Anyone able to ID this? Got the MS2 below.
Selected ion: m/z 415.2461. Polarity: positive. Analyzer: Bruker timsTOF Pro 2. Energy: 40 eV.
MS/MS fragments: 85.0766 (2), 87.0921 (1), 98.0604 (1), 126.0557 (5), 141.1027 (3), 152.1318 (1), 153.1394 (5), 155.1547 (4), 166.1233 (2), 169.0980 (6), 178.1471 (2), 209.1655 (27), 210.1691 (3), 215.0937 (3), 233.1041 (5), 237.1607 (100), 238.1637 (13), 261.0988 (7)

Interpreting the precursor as [M+H]+ gives M = 415.2461 - 1.0073, i.e. 414.2388 Da.
78 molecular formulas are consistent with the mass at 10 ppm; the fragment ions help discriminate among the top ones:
C18H31FN6O4 -0.6 ppm, 100%
C21H30N6O3 +2.1 ppm, 100%
C21H38N2O2S2 +3.3 ppm, 99%
C16H31ClN10O +4.2 ppm, 100%
C15H31N10O2P +4.6 ppm, 100%
Coverage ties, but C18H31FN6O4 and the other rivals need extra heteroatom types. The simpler C21H30N6O3 is right (+2.1 ppm; RDBE 10).
Given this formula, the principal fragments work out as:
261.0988 C12H13N4O3+, loss of C9H18N2
237.1607 C13H21N2O2+, loss of C8H10N4O
233.1041 C11H13N4O2+, loss of C10H18N2O
209.1655 C12H21N2O+, loss of C9H10N4O2
169.0980 C8H13N2O2+, loss of C13H18N4O
155.1547 C9H19N2+, loss of C12H12N4O3
153.1394 C9H17N2+, loss of C12H14N4O3
141.1027 C7H13N2O+, loss of C14H18N4O2
126.0557 C6H8NO2+, loss of C15H23N5O
Fragments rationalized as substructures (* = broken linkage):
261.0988 *C(=O)CCC(=O)Nc1ccc2c(n1)n(C)c(=O)n2C
237.1607 *C(=O)CCC(=O)N1CCN(C2CCCC2)CC1
233.1041 *CCC(=O)Nc1ccc2c(n1)n(C)c(=O)n2C
209.1655 *CCC(=O)N1CCN(C2CCCC2)CC1
Confirmed: Cn1c(=O)n(C)c2nc(NC(=O)CCC(=O)N3CCN(C4CCCC4)CC3)ccc21 (C21H30N6O3).
